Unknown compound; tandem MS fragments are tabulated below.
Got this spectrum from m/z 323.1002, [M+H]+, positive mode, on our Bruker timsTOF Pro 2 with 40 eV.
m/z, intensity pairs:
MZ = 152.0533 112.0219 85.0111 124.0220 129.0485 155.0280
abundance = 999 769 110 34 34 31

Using [M+H]+, the arithmetic 323.1002 - 1.0073 gives 322.0929 Da for M.
72 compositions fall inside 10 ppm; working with C14H18N4OS2 (+2.2 ppm; RDBE 8).
Explaining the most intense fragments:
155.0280 C6H7N2OS+, loss of C8H12N2S
152.0533 C8H10NS+, loss of C6H9N3OS
129.0485 C5H9N2S+, loss of C9H10N2OS
124.0220 C6H6NS+, loss of C8H13N3OS
112.0219 C5H6NS+, loss of C9H13N3OS
Fragments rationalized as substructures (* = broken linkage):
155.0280 *C(=O)NCc1ncc(C)s1
152.0533 *C(C)c1csc(C2CC2)n1
129.0485 *NCc1ncc(C)s1
124.0220 *c1csc(C2CC2)n1
Which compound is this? 1-[1-(2-cyclopropyl-1,3-thiazol-4-yl)ethyl]-3-[(5-methyl-1,3-thiazol-2-yl)methyl]urea, C14H18N4OS2, SMILES Cc1cnc(CNC(=O)NC(C)c2csc(C3CC3)n2)s1.
